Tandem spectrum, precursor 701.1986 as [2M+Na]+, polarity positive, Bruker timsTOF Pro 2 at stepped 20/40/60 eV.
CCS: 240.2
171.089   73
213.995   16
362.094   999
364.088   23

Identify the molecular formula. C18H17N3O2S
Structure, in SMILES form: O=C(Cc1coc(-c2cccs2)n1)N(Cc1ccccn1)C1CC1
What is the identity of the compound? N-cyclopropyl-N-[(pyridin-2-yl)methyl]-2-[2-(thiophen-2-yl)-1,3-oxazol-4-yl]acetamide
